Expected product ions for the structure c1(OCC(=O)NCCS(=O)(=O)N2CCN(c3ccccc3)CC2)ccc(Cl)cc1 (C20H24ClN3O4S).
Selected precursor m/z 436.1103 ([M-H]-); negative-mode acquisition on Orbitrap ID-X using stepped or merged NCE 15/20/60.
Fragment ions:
```text
63.9618	0.10 = O2S-
64.9697	0.22 = HO2S-
106.0656	0.03 = C7H8N-
120.0119	0.03 = C3H6NO2S-
126.0108	0.37
126.9950	0.02 = C6H4ClO-
184.0160	1.00
225.0692	0.17
```
